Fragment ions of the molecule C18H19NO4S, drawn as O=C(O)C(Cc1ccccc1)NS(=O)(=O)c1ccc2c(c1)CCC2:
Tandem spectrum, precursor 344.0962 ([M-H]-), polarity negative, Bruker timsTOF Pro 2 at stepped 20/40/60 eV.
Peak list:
"344.096","0.59" [C18H18NO4S-]; "196.044","0.26" [C9H10NO2S-]; "181.033","1.00" [C9H9O2S-]; "147.045","0.03" [C9H7O2-]; "133.065","0.02" [C9H9O-]; "132.082","0.04" [C9H10N-]; "117.070","0.10" [C9H9-]
Ion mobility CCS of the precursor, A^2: 183.8
